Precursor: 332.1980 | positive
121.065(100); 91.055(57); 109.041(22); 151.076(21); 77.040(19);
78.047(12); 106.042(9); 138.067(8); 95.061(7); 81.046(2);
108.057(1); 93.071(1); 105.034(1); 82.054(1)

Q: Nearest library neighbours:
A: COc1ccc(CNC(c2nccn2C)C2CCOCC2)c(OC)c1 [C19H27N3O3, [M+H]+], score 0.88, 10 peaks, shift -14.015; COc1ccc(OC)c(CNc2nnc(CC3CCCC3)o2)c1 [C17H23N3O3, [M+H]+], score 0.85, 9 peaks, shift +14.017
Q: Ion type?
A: [M+H]+
Q: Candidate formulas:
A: C18H25N3O3 (+3.4 ppm), C23H25NO (-8.7 ppm), C15H27ClFN5 (-9.6 ppm); 24 CHNOPSFCl formulas within 10 ppm
Q: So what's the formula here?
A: C18H25N3O3
Q: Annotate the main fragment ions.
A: 151.076 C9H11O2+; 138.067 C6H8N3O+; 121.065 C8H9O+; 109.041 C5H5N2O+; 91.055 C7H7+; 78.047 C6H6+; 77.040 C6H5+
Q: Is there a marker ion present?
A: 121.065 = methoxybenzyl, 91.055 = benzyl/tropylium, 77.040 = phenyl
Q: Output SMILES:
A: COc1ccc(CN(C(=O)c2ccnn2C)C(C)(C)C)c(OC)c1
Q: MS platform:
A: Bruker timsTOF Pro 2
Q: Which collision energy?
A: 60 eV
Q: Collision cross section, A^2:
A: 180.3
